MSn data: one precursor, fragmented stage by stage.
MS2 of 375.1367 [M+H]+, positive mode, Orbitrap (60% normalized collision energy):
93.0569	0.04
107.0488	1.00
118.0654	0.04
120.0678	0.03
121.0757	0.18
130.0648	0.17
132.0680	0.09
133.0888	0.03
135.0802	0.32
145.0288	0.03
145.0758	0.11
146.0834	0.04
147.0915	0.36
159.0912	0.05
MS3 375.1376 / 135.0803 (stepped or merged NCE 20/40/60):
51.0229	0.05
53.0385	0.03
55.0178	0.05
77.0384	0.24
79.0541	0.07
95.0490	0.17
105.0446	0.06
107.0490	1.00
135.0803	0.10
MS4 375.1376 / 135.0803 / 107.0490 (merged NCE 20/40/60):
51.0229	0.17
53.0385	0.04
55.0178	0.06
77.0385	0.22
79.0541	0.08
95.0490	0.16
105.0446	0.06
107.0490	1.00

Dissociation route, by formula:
C19H23N2O4S+, minus C10H12N2O3S gives C9H11O+, minus C2H4 gives C7H7O+
formula: C19H22N2O4S
smiles: CCOc1ccc(CC(=O)Nc2ccc(N3CCCS3(=O)=O)cc2)cc1
